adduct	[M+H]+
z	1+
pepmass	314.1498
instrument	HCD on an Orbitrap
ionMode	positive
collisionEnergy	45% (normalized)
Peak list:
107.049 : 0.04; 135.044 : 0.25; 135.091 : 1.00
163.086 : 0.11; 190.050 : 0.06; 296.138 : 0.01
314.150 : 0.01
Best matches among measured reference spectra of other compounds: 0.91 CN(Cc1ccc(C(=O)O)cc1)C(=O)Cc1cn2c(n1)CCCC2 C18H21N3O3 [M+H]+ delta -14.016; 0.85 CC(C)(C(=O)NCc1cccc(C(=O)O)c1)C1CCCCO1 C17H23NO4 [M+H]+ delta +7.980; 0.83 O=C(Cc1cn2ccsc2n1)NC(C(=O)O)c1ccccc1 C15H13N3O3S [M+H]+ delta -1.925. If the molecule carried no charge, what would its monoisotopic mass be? 313.1426. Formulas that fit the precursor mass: C17H19N3O3 (-0.4 ppm), C9H23N5O5S (+1.7 ppm), C12H20ClN7O (+2.4 ppm); 17 CHNOPSFCl formulas within 5 ppm. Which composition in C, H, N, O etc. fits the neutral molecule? C17H19N3O3. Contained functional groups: carboxylic acid; amide; benzene ring; imidazole. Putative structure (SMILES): O=C(Cc1cn2c(n1)CCCC2)NCc1ccc(C(=O)O)cc1.
